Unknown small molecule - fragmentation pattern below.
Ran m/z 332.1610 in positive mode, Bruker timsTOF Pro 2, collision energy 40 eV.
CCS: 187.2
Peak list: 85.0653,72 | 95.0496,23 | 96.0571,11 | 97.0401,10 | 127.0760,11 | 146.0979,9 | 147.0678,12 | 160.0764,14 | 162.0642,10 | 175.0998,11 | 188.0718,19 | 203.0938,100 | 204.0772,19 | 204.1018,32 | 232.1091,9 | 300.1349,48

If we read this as [M+H]+, the neutral should be 332.1610 - 1.0073 = 331.1537 Da.
43 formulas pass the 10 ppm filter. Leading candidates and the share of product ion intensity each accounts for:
C17H21N3O4 +1.6 ppm, 100%
C15H18FN7O -5.9 ppm, 88%
C17H21F4NO -6.7 ppm, 81%
C16H24F2NO2P +7.4 ppm, 91%
Note: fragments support C17H21N3O4 best. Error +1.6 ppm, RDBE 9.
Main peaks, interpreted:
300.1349 C16H18N3O3+, loss of methanol (CH4O)
204.1018 C12H14NO2+, loss of C5H8N2O2
204.0772 C10H10N3O2+, loss of C7H12O2
203.0938 C12H13NO2+, loss of C5H9N2O2
188.0718 C11H10NO2+, loss of C6H12N2O2
95.0496 C6H7O+, loss of C11H15N3O3
85.0653 C5H9O+, loss of C12H13N3O3
Proposed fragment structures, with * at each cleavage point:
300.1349 *CCC1(C(=O)Nc2ccc(OCc3noc(C)n3)cc2)CC1
204.0772 *Nc1ccc(OCc2noc(C)n2)cc1
95.0496 *CCC1(C(*)=O)CC1
85.0653 *OCCC1(*)CC1
Our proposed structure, COCCC1(C(=O)Nc2ccc(OCc3noc(C)n3)cc2)CC1, matches the formula C17H21N3O4.
